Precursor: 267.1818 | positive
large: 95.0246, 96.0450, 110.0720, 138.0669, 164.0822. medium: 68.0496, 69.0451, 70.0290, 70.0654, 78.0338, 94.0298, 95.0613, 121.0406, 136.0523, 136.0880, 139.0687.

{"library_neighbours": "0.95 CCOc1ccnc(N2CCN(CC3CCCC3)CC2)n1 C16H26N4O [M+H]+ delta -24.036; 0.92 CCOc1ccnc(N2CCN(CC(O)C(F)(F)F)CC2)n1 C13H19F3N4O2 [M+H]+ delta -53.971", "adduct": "[M+H]+", "neutral_mass": "266.1743", "formula": "C13H22N4O2", "smiles": "CCOc1ccnc(N2CCN(CCOC)CC2)n1", "instrument": "Bruker timsTOF Pro 2", "collision_energy": "60 eV", "ccs": "166.2"}
